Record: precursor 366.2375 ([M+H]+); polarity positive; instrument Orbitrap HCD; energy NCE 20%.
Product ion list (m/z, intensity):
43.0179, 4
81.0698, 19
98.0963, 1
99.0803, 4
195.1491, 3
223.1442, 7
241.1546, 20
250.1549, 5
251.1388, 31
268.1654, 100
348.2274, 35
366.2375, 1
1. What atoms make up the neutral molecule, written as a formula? C19H31N3O4
2. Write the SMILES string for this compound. CC1CC(C)(C)CC2(C1)NC(=O)N(CC(=O)NC(C)(CO)C1CC1)C2=O
